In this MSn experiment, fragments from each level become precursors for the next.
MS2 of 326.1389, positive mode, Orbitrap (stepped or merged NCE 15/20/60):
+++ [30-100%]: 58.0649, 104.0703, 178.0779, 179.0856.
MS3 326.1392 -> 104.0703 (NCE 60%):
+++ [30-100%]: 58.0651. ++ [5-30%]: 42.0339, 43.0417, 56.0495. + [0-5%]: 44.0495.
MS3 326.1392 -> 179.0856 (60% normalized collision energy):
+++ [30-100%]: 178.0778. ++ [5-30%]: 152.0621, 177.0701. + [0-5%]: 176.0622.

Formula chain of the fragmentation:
C19H20NO4+ -(C15H10O2)-> C4H10NO2+
C19H20NO4+ -(C5H9NO4)-> C14H11+
Adduct	[M+H]+
Formula	C19H19NO4
Name	Fmoc-N-Me-Ala-OH
Smiles	c1ccc2c(c1)C(COC(=O)N(C)C(C)C(=O)O)c1ccccc1-2
